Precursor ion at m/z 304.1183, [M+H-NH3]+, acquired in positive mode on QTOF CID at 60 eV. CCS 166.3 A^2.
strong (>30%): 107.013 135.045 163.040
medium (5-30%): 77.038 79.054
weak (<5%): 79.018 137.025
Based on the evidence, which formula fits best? C16H20N2O5. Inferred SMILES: COCC1(C(N)=O)CCCN1C(=O)c1ccc2c(c1)OCCO2.
